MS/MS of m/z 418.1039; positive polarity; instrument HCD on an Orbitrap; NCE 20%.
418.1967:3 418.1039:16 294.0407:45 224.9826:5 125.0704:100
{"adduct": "[M+H]+", "candidate_formulas": "C15H20F4NO6P (+0.4 ppm), C17H18F3N3O4S (-0.9 ppm), C18H22F2NO4PS (-2.2 ppm), C16H21F5NO2PS (+3.7 ppm); 113 CHNOPSFCl formulas within 5 ppm", "formula": "C17H18F3N3O4S", "fragments": "294.0407 C11H11F3NO3S+, 224.9826 C7H4F3O3S+, 125.0704 C6H9N2O+", "groups": "sulfonamide, benzene ring, pyrrolidine, pyrimidine, trifluoromethyl", "smiles": "Cc1cc(C)nc(OC2CCN(S(=O)(=O)c3ccc(OC(F)(F)F)cc3)C2)n1"}
